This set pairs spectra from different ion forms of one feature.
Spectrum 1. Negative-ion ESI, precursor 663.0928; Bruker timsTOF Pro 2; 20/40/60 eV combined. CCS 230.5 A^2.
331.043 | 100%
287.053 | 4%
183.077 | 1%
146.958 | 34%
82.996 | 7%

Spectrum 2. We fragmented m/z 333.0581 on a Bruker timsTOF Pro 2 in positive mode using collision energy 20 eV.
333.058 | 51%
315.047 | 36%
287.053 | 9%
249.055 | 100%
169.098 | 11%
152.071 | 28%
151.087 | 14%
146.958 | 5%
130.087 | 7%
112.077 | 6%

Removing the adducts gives 332.0500 from 663.0928 as [2M-H]-; 332.0508 from 333.0581 as [M+H]+.
{"formula": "C12H16N2O5S2", "fragments": "from the [2M-H]- precursor, 331.043 C12H15N2O5S2-, 287.053 C11H15N2O3S2-, 146.958 C4H3O2S2-, 82.996 C4H3S-", "smiles": "c1(S(=O)(=O)NCC(=O)N2CCCC(C(=O)O)C2)cccs1", "name": "1-[2-(thiophene-2-sulfonamido)acetyl]piperidine-3-carboxylic acid"}
